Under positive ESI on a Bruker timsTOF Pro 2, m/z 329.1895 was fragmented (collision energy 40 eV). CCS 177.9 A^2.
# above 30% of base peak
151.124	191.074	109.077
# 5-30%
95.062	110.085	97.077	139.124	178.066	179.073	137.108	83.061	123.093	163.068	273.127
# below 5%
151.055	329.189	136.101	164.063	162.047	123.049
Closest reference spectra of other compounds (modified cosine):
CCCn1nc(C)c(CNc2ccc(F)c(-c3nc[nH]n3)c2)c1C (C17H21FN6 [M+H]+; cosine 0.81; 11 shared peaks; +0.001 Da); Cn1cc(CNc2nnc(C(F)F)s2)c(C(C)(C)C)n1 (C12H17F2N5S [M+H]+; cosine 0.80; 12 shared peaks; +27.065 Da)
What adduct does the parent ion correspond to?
[M+H]+
Monoisotopic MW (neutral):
328.1812
Formula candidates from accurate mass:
C19H24F4 (+2.5 ppm), C17H21FN6 (+3.2 ppm), C13H26F2N2O5 (+3.8 ppm), C16H31ClF2S (+5.8 ppm); 34 CHNOPSFCl formulas within 10 ppm
What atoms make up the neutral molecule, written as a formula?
C17H21FN6
Identity:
N-[(3-tert-butyl-1-methyl-1H-pyrazol-4-yl)methyl]-4-fluoro-3-(1H-1,2,4-triazol-3-yl)aniline
Please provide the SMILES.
c1cc(F)c(-c2nc[nH]n2)cc1NCc1cn(C)nc1C(C)(C)C
